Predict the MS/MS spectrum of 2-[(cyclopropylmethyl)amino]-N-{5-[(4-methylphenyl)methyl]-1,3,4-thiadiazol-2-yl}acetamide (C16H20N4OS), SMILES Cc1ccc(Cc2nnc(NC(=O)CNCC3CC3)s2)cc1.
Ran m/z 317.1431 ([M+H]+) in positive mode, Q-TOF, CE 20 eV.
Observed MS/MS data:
big peaks (> 30 %)	206.0749 [C10H12N3S+]	317.1440 [C16H21N4OS+]
mid-size peaks (5–30 %)	84.0820 [C5H10N+]	260.1222	263.0972 [C12H15N4OS+]
small peaks (≤ 5 %)	246.0707 [C12H12N3OS+]
CCS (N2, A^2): 185.7
